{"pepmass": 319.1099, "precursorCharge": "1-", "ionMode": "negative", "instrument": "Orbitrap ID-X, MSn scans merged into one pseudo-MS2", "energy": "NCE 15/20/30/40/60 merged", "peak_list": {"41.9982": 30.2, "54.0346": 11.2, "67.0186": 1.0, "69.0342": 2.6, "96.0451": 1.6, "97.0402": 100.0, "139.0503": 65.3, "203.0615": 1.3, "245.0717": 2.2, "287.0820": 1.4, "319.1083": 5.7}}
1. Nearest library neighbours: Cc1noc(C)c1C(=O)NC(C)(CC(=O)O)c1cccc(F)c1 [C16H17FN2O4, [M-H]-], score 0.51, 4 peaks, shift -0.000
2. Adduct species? [M-H]-
3. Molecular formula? C16H17FN2O4
4. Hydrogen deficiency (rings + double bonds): 9
5. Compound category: Halobenzenes
6. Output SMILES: COC(=O)C1C(c2cccc(F)c2)c2c([nH][nH]c2=O)CC1(C)O
7. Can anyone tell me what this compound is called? methyl 4-(3-fluorophenyl)-3,6-dihydroxy-6-methyl-4,5,6,7-tetrahydro-1H-indazole-5-carboxylate
